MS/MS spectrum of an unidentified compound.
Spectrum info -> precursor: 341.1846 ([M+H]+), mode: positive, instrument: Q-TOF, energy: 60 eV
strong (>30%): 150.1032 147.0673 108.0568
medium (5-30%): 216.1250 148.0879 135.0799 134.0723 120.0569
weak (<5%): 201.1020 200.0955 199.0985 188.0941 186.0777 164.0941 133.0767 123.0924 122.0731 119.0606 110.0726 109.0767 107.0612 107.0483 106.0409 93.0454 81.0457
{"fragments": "150.1032 C8H12N3+; 147.0673 C7H7N4+; 108.0568 C5H6N3+", "formula": "C16H20N8O", "groups": "lactam, aniline nitrogen, pyrazole, pyrimidine", "smiles": "Cc1nc(NC2CCCN(c3ccn(C)n3)C2=O)c2cnn(C)c2n1", "name": "3-({1,6-dimethyl-1H-pyrazolo[3,4-d]pyrimidin-4-yl}amino)-1-(1-methyl-1H-pyrazol-3-yl)piperidin-2-one"}
